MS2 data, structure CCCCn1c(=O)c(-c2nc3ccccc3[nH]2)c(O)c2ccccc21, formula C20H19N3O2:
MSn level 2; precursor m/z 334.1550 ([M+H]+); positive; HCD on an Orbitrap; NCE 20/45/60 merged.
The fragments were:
mz,intensity
91.0539,2
120.0443,30
159.0552,16
187.0503,2
232.0871,3
277.0845,3
278.0924,73
334.1553,100
